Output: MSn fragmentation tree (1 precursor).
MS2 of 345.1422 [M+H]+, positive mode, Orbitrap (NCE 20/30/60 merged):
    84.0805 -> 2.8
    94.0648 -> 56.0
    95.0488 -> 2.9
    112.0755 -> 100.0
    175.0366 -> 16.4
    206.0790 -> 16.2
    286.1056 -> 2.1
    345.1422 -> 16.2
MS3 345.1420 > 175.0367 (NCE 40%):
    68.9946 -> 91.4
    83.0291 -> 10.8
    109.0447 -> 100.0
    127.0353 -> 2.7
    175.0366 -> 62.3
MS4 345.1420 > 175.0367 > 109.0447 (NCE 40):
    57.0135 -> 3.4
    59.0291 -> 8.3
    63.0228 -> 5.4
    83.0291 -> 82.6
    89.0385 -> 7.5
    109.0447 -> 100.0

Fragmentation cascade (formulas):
C16H20F3N2O3+ -(C8H14N2O2)-> C8H6F3O+
formula	C16H19F3N2O3
smiles	C(F)(F)(F)Oc1ccc(CN(C)C(=O)C2CC3OCCC3N2)cc1
